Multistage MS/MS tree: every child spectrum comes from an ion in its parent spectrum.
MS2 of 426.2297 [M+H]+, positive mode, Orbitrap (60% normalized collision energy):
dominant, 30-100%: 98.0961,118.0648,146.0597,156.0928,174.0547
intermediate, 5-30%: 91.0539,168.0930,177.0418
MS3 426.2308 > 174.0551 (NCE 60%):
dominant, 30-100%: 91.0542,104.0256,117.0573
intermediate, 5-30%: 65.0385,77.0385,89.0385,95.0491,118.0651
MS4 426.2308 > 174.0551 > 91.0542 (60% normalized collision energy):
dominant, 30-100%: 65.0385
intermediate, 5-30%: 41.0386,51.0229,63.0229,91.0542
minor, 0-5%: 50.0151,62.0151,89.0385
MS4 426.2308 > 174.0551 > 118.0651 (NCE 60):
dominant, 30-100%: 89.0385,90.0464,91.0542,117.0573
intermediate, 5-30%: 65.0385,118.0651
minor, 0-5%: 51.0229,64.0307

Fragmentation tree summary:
C23H29FN5O2+ -(C13H21FN4)-> C10H8NO2+ -(C2O2)-> C8H8N+
Formula: C23H28FN5O2. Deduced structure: C1(CN(C)c2ncnc(CC)c2F)CCN(C(=O)c2[nH]c3ccccc3c2OC)CC1.
